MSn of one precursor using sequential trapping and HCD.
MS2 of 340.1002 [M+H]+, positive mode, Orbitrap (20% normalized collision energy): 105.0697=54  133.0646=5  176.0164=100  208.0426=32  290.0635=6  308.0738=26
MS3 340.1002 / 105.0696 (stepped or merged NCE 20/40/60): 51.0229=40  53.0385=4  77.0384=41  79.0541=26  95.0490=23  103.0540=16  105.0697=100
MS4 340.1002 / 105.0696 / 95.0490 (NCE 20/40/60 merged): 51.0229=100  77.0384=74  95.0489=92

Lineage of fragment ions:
C19H18NO3S+, minus C11H9NO3S gives C8H9+
Formula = C19H17NO3S
Smiles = C(Cc1ccccc1)C(=O)Nc1c(C(=O)OC)sc2ccccc12
